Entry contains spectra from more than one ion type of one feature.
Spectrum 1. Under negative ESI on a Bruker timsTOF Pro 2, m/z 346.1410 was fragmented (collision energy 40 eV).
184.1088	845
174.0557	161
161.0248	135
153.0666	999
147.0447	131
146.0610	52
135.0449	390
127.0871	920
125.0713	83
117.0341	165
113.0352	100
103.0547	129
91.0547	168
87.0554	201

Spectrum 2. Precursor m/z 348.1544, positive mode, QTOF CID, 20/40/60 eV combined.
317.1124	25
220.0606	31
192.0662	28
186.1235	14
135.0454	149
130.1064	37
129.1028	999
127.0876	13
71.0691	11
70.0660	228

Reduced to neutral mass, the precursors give 347.1483 from 346.1410 as [M-H]-, 347.1471 from 348.1544 as [M+H]+.
- Which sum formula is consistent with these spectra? C17H21N3O5
- Determine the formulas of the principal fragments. from the [M-H]- precursor, 184.1088 C8H14N3O2-, 153.0666 C7H9N2O2-, 135.0449 C8H7O2-, 127.0871 C6H11N2O-, 87.0554 C3H7N2O-
- Structure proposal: CNC(=O)C1CCCN1C(=O)CNC(=O)Cc1cccc(C(=O)O)c1
